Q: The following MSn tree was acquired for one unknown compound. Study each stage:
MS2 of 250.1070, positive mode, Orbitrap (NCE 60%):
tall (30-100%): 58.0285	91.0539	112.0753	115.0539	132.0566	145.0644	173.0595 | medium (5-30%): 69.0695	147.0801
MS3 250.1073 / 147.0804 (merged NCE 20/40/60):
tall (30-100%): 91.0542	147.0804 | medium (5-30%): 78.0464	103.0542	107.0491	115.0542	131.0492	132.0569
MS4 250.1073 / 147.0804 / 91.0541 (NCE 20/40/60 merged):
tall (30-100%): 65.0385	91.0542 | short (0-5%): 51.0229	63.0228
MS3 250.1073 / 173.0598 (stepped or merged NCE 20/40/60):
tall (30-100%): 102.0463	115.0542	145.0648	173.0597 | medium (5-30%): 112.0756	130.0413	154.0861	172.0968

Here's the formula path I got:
C13H16NO4+, minus C3H5NO3 gives C10H11O+, minus C3H4O gives C7H7+
C13H16NO4+, minus C2H7NO2 gives C11H9O2+
adduct	[M+H]+
formula	C13H15NO4
smiles	COc1cccc(C2C(C(=O)O)CC(=O)N2C)c1
